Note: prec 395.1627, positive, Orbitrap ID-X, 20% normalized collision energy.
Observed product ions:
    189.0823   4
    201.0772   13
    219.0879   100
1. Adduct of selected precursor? [M+H]+
2. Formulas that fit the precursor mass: C20H19FN6O2 (+0.2 ppm), C22H31ClS2 (-0.4 ppm), C16H30ClF3O3S (-0.5 ppm), C12H20F6N6O2 (+0.6 ppm), C15H22N8O3S (+4.7 ppm); 67 CHNOPSFCl formulas within 5 ppm
3. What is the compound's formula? C20H19FN6O2
4. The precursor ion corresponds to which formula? C20H20FN6O2+
5. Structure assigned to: Nanatinostat
6. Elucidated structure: O=C(NO)c1cnc(N2CC3C(C2)C3NCc2ccc3cc(F)ccc3n2)nc1
